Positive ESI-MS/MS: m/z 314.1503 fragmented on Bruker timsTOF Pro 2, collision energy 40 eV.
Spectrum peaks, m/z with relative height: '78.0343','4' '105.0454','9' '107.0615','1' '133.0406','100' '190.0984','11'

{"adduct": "[M+H]+", "formula": "C17H19N3O3", "smiles": "COc1ccccc1OCC(C)NC(=O)c1cc(C#N)cn1C"}
